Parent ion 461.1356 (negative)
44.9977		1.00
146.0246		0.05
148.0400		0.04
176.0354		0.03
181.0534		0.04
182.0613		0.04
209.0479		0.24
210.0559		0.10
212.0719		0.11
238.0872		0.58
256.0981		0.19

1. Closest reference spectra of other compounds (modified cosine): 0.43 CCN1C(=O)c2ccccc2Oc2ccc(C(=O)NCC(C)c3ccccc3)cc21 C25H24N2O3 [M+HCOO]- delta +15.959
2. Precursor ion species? [M+HCOO]-
3. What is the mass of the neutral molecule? 416.1372
4. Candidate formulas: C24H20N2O5 (+0.4 ppm), C13H26Cl2F4N4O2 (+1.2 ppm), C15H29ClN2O7S (-2.4 ppm), C18H29N2O3PS2 (+4.0 ppm), C14H27ClFN4O5P (-4.2 ppm); 99 CHNOPSFCl formulas within 5 ppm
5. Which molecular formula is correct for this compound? C24H20N2O5
6. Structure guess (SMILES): c12ccccc1C(=O)N(CC)c1cc(C(=O)NCc3ccc4c(c3)OCO4)ccc1O2
7. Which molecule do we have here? N-(1,3-BENZODIOXOL-5-YLMETHYL)-10-ETHYL-11-OXO-10,11-DIHYDRODIBENZO[B,F][1,4]OXAZEPINE-8-CARBOXAMIDE
8. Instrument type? Orbitrap ID-X
9. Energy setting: NCE 60
